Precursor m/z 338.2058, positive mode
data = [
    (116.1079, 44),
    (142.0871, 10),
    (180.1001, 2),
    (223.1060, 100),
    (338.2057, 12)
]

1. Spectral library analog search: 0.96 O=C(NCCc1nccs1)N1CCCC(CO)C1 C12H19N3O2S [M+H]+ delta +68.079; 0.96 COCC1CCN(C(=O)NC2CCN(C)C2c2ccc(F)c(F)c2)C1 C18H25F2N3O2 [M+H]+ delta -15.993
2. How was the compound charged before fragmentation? [M+H]+
3. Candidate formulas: C11H28N7O3P (-1.8 ppm), C15H26F3N3O2 (+2.4 ppm), C12H27N5O6 (+7.1 ppm); 26 CHNOPSFCl formulas within 10 ppm
4. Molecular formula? C15H26F3N3O2
5. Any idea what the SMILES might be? O=C(NCC1CCN(CC(F)(F)F)CC1)N1CCC(CO)CC1
6. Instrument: Bruker timsTOF Pro 2
7. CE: 20 eV
8. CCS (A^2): 175.3
